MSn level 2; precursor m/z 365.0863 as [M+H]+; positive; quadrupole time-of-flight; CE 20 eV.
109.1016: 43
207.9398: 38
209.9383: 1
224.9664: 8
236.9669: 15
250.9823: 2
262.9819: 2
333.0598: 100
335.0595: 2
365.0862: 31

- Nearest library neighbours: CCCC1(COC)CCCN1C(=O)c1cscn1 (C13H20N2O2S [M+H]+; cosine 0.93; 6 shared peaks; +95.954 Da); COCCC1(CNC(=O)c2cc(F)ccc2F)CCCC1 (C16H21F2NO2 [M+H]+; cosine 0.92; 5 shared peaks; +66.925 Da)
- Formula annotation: C17H21BrN2O2
- What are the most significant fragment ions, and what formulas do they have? 333.0598 C16H18BrN2O+, 207.9398 C8H3BrNO+, 109.1016 C8H13+
- Resolved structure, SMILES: CCCC1(COC)CCCN1C(=O)c1cccc(C#N)c1Br
